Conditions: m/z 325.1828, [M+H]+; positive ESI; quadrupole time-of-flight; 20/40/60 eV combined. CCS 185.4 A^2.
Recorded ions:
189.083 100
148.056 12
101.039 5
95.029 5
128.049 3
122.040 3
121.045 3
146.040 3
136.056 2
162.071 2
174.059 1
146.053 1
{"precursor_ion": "C19H22FN4+", "formula": "C19H21FN4", "smiles": "Cc1nn(-c2cccc(F)c2)cc1CNC(C)Cc1ccncc1"}
